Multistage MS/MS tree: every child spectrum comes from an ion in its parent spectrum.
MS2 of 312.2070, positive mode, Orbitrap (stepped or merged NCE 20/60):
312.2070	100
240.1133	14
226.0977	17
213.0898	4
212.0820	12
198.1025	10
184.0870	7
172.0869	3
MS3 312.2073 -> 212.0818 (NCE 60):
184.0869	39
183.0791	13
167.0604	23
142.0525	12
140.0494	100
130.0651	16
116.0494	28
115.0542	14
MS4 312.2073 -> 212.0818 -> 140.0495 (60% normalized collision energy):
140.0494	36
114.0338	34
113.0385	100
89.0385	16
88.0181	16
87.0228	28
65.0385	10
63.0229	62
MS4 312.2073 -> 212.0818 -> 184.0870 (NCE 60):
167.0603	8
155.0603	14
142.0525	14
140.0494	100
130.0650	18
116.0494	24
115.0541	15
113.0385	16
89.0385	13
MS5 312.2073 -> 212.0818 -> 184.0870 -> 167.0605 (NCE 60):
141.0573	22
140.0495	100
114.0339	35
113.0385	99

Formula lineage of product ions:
C19H26N3O+ -(C7H16)-> C12H10N3O+ -(CO)-> C11H10N3+ -(H3N)-> C11H7N2+
Determine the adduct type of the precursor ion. [M+H]+
Formula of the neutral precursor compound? C19H25N3O
Class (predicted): Pyridines and derivatives / 3-pyridinecarbonitriles
Structure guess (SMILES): CCCCCc1nc(N)c(C#N)c(-c2ccco2)c1CCCC
